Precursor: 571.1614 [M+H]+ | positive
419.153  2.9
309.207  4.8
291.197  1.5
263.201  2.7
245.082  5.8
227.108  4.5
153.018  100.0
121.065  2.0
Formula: C32H26O10
Precursor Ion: C32H27O10+
Rdbe: 20
Smiles: COc1ccc(C2Oc3cc(O)cc(O)c3C(=O)C2C2C(=O)c3c(O)cc(O)cc3OC2c2ccc(OC)cc2)cc1
Name: (-)-CHAMAEJASMENIN B
Reported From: Stellera chamaejasme, Wikstroemia sikokiana, Wikstroemia indica
Instrument: Orbitrap ID-X
Collision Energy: NCE 20%
